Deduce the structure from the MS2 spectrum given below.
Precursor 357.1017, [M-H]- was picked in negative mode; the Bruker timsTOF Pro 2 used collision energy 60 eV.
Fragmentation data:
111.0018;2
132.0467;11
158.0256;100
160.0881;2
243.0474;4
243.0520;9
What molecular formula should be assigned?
C19H19ClN2O3
Proposed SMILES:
O=C(Nc1ccc(CC(=O)N2CCOCC2)cc1)c1cccc(Cl)c1
Chemical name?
3-chloro-N-{4-[2-(morpholin-4-yl)-2-oxoethyl]phenyl}benzamide
